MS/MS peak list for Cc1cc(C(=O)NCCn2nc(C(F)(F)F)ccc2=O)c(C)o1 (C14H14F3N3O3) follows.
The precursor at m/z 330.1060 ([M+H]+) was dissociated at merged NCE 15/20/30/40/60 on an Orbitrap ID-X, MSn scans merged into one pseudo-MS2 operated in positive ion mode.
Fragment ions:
43.0178 (int. 61) (C2H3O+)
53.0385 (int. 26) (C4H5+)
81.0333 (int. 27) (C5H5O+)
123.0437 (int. 100) (C7H7O2+)
166.0861 (int. 6) (C9H12NO2+)
191.0425 (int. 10) (C7H6F3N2O+)
234.0482 (int. 4) (C8H7F3N3O2+)
330.1058 (int. 23) (C14H15F3N3O3+)
